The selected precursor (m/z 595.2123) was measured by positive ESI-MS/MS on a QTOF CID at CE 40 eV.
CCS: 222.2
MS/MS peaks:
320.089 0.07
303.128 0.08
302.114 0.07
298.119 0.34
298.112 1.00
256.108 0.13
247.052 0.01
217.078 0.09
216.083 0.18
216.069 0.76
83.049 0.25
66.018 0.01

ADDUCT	[2M+H]+
FORMULA	C14H19NO4S
GROUPS	amide, sulfone, benzene ring
SMILES	CS(=O)(=O)c1ccc(OCCNC(=O)C2CCC2)cc1
